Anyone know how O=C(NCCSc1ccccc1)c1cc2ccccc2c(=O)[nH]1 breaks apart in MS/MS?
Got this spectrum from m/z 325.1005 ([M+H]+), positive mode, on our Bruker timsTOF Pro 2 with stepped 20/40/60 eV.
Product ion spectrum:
S [> 30 %]: 109.0110 [C6H5S+], 137.0424 [C8H9S+], 144.0447 [C9H6NO+], 215.0821 [C12H11N2O2+] | M [5–30 %]: 89.0386, 135.0267 [C8H7S+], 172.0395 [C10H6NO2+], 325.1008 [C18H17N2O2S+]
